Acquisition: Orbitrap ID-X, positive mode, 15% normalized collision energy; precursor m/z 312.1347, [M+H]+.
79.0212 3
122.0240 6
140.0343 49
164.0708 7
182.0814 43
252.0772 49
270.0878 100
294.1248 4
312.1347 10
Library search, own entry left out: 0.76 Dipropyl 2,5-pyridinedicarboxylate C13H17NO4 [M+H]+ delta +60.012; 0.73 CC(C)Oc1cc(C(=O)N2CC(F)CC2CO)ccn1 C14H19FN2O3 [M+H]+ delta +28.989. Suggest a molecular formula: C17H17N3O3. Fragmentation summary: 294.1248 C17H16N3O2+; 270.0878 C14H12N3O3+; 252.0772 C14H10N3O2+; 164.0708 C9H10NO2+; 122.0240 C6H4NO2+. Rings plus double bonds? 11. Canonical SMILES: c1(OC(C)C)ncccc1C(=O)Nc1ccc2c(c1)CC(=O)N2.
